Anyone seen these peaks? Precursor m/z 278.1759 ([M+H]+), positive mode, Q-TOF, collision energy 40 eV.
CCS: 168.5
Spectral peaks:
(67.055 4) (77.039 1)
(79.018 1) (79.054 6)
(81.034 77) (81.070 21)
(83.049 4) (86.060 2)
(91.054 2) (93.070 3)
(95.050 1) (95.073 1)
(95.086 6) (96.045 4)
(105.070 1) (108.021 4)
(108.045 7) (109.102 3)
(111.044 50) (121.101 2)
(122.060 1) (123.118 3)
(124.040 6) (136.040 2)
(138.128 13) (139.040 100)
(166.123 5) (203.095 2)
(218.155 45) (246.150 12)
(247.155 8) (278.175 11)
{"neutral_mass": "277.1678", "precursor_ion": "C16H24NO3+", "fragments": "139.040 C7H7O3+; 111.044 C6H7O2+; 81.034 C5H5O+", "formula": "C16H23NO3", "rdbe": "6", "groups": "amide, methoxy, pyrrolidine, furan", "smiles": "C12(CCCCC1)CCN(C(=O)c1ccc(COC)o1)C2"}
